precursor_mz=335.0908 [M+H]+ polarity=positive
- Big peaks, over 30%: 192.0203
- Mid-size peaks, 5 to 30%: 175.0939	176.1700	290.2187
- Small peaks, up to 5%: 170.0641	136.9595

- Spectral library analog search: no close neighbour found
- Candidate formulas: C12H18N2O7S (+0.2 ppm), C15H15ClN4O3 (+0.8 ppm), C24H14S (+5.7 ppm), C10H15FN6O4S (-7.3 ppm); 98 CHNOPSFCl formulas within 10 ppm
- what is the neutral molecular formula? C15H15ClN4O3
- SMILES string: Cc1c(C(=O)N2CCC(C(=O)O)C2)nnn1-c1ccccc1Cl
- Name: 1-[1-(2-chlorophenyl)-5-methyl-1H-1,2,3-triazole-4-carbonyl]pyrrolidine-3-carboxylic acid
- Instrument: Bruker timsTOF Pro 2
- CE: 20 eV
- Collision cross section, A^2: 250.8
